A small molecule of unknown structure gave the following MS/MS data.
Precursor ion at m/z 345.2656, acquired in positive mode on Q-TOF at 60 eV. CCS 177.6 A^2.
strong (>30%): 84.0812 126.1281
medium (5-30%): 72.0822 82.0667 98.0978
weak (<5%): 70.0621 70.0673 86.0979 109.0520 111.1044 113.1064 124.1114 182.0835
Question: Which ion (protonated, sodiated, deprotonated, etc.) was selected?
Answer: [M+H]+
Question: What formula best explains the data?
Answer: C20H32N4O
Question: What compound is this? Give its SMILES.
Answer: CCCN1CCC(N2CCN(C(=O)CCc3cccnc3)CC2)CC1
